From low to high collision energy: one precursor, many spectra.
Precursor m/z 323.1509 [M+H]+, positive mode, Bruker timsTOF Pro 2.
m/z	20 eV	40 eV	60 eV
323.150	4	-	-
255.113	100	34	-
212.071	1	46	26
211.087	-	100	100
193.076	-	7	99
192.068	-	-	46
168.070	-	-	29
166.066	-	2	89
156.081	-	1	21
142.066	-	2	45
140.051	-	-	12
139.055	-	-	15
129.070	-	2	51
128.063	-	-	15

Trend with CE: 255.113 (C15H15N2O2+) dominant early, 211.087 (C13H11N2O+) dominant late.
1. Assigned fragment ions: 255.113 C15H15N2O2+; 212.071 C13H10NO2+; 211.087 C13H11N2O+; 193.076 C13H9N2+; 192.068 C13H8N2+; 168.070 C11H8N2+; 166.066 C12H8N+; 156.081 C11H10N+
2. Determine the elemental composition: C18H18N4O2
3. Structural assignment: Cc1cccc(-c2ccc(C(=O)NCCn3ccnc3)c(=O)[nH]2)c1
